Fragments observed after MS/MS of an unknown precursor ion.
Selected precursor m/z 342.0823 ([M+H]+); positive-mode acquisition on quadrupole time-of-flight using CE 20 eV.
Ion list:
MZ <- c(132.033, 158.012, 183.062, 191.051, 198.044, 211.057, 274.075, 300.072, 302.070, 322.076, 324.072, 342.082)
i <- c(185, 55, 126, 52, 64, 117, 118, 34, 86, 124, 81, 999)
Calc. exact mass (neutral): 341.0743. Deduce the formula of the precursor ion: C15H15ClF2N3O2+. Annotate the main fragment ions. 322.076 C15H14ClFN3O2+; 302.070 C15H13ClN3O2+; 300.072 C13H13ClF2N3O+; 211.057 C11H9F2O2+; 191.051 C11H8FO2+; 183.062 C10H9F2O+; 158.012 C5H5ClN3O+; 132.033 C4H7ClN3+. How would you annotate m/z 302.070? C15H13ClN3O2+. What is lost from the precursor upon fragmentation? FH (hydrogen fluoride) to 322.076. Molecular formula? C15H14ClF2N3O2. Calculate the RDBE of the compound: 9. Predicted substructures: amide, benzene ring, pyrazole, aryl chloride. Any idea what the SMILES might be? C(F)(F)Oc1ccc(C2CC2C(=O)Nc2nn(C)cc2Cl)cc1.
